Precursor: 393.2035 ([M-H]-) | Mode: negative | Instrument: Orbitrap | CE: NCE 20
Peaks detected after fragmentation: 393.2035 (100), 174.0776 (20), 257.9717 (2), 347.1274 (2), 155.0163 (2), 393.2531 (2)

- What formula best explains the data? C21H26N6O2
- Anyone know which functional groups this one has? amide, benzene ring, imidazole, pyrimidine
- SMILES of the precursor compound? CCCCOc1ccc(C(=O)NCCNc2cc(-n3ccnc3C)ncn2)cc1
